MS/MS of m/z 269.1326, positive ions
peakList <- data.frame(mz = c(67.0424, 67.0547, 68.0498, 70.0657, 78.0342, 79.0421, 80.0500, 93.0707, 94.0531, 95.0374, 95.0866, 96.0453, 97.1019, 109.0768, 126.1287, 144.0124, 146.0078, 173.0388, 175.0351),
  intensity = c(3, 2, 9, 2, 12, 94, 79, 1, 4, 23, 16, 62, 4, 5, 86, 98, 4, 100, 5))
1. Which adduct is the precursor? [M+H]+
2. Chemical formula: C13H20N2O2S
3. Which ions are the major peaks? 173.0388 C6H9N2O2S+, 144.0124 C5H6NO2S+, 126.1287 C8H16N+, 80.0500 C5H6N+, 79.0421 C5H5N+
4. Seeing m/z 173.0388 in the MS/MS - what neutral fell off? C7H12
5. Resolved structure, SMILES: CC1CCC(N(C)S(=O)(=O)c2cccnc2)CC1
6. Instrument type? Bruker timsTOF Pro 2
7. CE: 40 eV
8. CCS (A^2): 167.2
